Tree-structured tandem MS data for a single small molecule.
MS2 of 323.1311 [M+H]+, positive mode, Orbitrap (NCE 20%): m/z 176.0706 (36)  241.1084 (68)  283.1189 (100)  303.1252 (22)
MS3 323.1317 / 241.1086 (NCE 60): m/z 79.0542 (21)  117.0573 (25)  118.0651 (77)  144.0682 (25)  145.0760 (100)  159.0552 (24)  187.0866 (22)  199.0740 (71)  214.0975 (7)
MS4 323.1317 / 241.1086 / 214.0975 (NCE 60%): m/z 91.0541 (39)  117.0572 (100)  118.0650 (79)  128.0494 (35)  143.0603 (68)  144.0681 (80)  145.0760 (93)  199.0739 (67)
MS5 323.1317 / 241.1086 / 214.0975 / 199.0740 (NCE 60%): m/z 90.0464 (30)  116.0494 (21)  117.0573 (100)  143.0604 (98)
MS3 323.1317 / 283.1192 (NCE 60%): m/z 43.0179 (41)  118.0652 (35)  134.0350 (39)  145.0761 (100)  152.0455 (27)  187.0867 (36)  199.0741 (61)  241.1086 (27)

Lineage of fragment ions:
C15H17F2N4O2+, minus C2H4F2O gives C13H13N4O+, minus CHN gives C12H12N3O+, minus CH3 gives C11H9N3O+
C15H17F2N4O2+, minus F2H2 gives C15H15N4O2+
FORMULA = C15H16F2N4O2
SMILES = Cc1ccc(C(=O)Nc2cnn(C)c2C(F)F)cc1NC(C)=O
